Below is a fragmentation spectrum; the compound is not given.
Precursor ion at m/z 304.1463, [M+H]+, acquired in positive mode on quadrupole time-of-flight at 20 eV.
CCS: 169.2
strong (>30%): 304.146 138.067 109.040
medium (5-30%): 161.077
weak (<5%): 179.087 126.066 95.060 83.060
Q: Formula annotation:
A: C16H18FN3O2
Q: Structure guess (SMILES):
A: Cn1nccc1C(=O)NCC1CCOC1c1ccc(F)cc1
Q: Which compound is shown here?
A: N-{[(2R,3S)-2-(4-fluorophenyl)oxolan-3-yl]methyl}-1-methyl-1H-pyrazole-5-carboxamide
